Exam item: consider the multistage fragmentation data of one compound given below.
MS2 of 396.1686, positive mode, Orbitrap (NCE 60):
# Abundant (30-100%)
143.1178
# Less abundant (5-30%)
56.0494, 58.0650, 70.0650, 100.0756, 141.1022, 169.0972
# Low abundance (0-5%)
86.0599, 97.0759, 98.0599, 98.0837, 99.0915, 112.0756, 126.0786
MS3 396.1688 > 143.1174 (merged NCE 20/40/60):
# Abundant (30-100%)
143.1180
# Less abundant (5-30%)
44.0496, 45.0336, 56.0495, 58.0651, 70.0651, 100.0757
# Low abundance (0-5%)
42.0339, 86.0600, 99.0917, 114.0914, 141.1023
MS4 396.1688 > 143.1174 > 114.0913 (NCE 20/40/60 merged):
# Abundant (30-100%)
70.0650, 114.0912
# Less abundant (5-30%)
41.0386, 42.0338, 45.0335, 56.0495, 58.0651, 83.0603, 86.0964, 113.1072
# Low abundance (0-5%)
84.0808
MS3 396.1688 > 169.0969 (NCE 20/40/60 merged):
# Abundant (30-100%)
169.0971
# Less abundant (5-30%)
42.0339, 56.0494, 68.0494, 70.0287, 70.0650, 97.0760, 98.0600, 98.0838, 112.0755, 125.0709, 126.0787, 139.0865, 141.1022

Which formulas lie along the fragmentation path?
C19H27ClN3O4+ -(C12H12ClNO3)-> C7H15N2O+ -(CH3N)-> C6H12NO+
C19H27ClN3O4+ -(C11H14ClNO2)-> C8H13N2O2+
Question: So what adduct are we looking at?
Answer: [M+H]+
Question: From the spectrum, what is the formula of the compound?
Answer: C19H26ClN3O4
Question: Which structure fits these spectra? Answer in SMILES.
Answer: O=C(Nc1cc(Cl)ccc1OCC1CCCO1)N1CCN2CCOCC2C1
